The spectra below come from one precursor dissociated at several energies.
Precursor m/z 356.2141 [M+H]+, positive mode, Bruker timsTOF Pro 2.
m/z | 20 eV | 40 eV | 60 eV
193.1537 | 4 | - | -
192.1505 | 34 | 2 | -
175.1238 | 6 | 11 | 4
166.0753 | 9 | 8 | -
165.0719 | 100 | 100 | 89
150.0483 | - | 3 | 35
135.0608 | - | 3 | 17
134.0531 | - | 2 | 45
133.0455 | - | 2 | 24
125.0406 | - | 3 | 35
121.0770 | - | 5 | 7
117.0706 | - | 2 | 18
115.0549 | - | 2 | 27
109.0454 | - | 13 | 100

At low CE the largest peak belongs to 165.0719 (C10H10FO+); by high CE, 109.0454 (C7H6F+) is largest.
- List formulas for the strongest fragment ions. 165.0719 C10H10FO+, 135.0608 C9H8F+, 134.0531 C9H7F+, 133.0455 C9H6F+, 125.0406 C7H6FO+, 109.0454 C7H6F+
- Which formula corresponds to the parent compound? C21H26FN3O
- What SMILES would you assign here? C1CC(NC2CCc3c2ccc(OC)c3F)CCN1Cc1ccccn1
